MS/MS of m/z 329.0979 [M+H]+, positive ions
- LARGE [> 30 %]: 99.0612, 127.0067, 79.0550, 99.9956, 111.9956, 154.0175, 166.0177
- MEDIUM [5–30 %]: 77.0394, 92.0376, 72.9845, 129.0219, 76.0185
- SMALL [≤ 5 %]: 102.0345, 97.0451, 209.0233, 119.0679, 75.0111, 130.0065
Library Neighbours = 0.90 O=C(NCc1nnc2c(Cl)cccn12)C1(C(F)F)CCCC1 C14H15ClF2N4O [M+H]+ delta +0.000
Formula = C14H15ClF2N4O
Fragments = 102.0345 C4H5FNO+, 99.0612 C6H8F+, 97.0451 C6H6F+
Smiles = O=C(NCc1nnc2ccc(Cl)cn12)C1(C(F)F)CCCC1
Instrument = Bruker timsTOF Pro 2
Collision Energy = 60 eV
Ccs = 170.5
